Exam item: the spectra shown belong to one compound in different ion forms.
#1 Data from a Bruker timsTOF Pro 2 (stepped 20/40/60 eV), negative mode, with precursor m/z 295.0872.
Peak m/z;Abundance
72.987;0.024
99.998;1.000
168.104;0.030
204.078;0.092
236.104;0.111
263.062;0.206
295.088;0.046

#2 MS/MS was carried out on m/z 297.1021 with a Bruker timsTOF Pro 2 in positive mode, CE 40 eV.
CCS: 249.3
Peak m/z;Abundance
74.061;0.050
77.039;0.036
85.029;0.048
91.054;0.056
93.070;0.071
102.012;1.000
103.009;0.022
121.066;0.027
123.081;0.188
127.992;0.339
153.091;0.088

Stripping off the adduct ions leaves 296.0945 from 295.0872 as [M-H]-; 296.0948 from 297.1021 as [M+H]+.
- Composition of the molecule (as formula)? C12H16N4O3S
- Which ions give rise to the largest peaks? from the [M-H]- precursor, 263.062 C11H11N4O2S-; 168.104 C9H14NO2-; 99.998 C2H2N3S-
- Candidate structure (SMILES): s1cnnc1NC(=O)NC(COC)c1ccc(CC)o1
